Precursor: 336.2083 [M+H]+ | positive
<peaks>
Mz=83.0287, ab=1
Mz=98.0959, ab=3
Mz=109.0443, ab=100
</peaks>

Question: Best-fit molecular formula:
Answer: C18H26FN3O2
Question: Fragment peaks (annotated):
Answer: 109.0443 C7H6F+
Question: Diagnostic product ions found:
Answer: 109.0443 = fluorobenzyl
Question: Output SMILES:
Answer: CCC(CC)NC(=O)NCC1CC(=O)N(Cc2ccc(F)cc2)C1
Question: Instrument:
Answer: Orbitrap ID-X
Question: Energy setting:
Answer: NCE 60
